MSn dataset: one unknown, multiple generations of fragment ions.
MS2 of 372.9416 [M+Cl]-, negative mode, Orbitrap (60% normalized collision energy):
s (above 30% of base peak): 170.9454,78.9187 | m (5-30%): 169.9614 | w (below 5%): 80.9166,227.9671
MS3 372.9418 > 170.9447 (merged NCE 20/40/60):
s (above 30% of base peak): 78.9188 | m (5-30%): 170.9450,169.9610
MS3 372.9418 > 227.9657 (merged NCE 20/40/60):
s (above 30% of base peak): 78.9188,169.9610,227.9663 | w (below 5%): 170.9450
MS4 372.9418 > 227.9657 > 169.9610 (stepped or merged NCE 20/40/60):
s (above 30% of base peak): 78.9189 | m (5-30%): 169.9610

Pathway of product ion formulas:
C13H11BrClN2O2S- -(C7H7ClN2OS)-> C6H4BrO-
C13H11BrClN2O2S- -(C5H4ClNS)-> C8H7BrNO2- -(C2H2O2)-> C6H5BrN-
1. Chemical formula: C13H11BrN2O2S
2. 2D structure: O=C(COc1cccc(Br)c1)NN=Cc1cccs1
